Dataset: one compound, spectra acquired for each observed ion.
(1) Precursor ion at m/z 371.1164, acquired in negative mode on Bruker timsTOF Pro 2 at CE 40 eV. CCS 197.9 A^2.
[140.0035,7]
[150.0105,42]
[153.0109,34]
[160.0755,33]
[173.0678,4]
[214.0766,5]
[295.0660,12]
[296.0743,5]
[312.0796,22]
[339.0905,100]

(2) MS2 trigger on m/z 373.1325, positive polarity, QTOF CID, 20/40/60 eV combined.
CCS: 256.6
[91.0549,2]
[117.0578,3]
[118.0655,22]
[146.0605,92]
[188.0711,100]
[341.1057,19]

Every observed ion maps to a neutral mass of 372.1237 from 371.1164 as [M-H]-; 372.1252 from 373.1325 as [M+H]+.
What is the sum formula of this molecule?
C20H21ClN2O3
Assigned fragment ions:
from the [M+H]+ precursor, 341.1057 C19H18ClN2O2+; 188.0711 C11H10NO2+; 146.0605 C9H8NO+; 118.0655 C8H8N+; 117.0578 C8H7N+
Structural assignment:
COC(CNC(=O)c1ccc2c(c1)CCN2C(C)=O)c1ccc(Cl)cc1
What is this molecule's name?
1-acetyl-N-[2-(4-chlorophenyl)-2-methoxyethyl]-2,3-dihydro-1H-indole-5-carboxamide
